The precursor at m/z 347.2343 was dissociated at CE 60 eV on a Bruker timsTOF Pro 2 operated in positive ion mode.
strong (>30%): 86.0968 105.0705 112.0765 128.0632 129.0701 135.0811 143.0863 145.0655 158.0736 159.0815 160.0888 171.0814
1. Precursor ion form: [M+H]+
2. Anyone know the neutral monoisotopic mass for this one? 346.2256
3. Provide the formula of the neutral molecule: C20H30N2O3
4. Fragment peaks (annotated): 171.0814 C12H11O+; 105.0705 C8H9+; 86.0968 C5H12N+
5. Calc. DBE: 7
6. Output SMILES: C=C(C)CN(C)C(=O)NCC1(c2cc(C)ccc2OC)CCOCC1
7. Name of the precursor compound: 1-{[4-(2-methoxy-5-methylphenyl)oxan-4-yl]methyl}-3-methyl-3-(2-methylprop-2-en-1-yl)urea
